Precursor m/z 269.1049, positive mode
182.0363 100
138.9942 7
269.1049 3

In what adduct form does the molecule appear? [M+H]+. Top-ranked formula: C13H17ClN2O2. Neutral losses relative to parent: C4H9NO (morpholine) to 182.0363. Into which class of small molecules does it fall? Benzoic acids and derivatives. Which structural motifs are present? amide; tertiary amine; benzene ring; morpholine; aryl chloride. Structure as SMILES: c1(Cl)ccc(C(=O)NCCN2CCOCC2)cc1. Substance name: moclobemide. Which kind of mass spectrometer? Orbitrap ID-X. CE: NCE 30%.
